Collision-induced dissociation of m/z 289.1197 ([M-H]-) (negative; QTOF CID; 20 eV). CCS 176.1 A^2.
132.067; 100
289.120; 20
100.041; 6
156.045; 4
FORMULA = C15H18N2O4
FRAGMENTS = 156.045 C10H6NO-, 132.067 C5H10NO3-, 100.041 C4H6NO2-
SMILES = COCCC(NC(=O)Cc1c[nH]c2ccccc12)C(=O)O
